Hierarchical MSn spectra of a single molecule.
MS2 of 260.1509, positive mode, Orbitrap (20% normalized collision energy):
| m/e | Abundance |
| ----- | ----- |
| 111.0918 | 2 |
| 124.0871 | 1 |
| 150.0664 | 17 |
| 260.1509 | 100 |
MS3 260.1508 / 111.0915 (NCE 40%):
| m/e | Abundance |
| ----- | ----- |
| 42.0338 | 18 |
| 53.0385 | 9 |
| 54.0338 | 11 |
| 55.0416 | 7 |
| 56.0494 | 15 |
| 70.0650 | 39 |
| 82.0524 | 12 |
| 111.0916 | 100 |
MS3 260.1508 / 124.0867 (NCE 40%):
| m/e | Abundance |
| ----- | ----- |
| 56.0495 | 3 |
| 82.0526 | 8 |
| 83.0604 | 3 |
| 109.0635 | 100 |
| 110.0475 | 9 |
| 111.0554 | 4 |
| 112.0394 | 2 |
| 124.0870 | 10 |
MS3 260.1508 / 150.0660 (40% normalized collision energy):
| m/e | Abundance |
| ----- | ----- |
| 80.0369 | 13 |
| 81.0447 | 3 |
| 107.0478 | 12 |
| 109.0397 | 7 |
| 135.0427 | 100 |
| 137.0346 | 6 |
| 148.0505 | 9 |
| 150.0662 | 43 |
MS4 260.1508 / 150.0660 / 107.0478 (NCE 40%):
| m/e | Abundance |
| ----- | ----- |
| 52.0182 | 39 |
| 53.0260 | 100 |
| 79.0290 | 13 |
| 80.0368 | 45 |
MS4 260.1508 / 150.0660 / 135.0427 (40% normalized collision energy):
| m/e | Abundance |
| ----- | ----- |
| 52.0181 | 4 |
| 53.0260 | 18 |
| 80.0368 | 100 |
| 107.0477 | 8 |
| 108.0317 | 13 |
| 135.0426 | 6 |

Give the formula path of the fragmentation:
C13H18N5O+, minus C7H7N3O gives C6H11N2+
C13H18N5O+, minus C7H8N2O gives C6H10N3+
C13H18N5O+, minus C6H10N2 gives C7H8N3O+, minus C2H3O gives C5H5N3+
C13H18N5O+, minus C6H10N2 gives C7H8N3O+, minus CH3 gives C6H5N3O+
1. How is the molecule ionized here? [M+H]+
2. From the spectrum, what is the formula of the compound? C13H17N5O
3. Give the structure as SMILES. c1cc(NC(=O)c2c(C)nn(C)c2C)cnc1NC
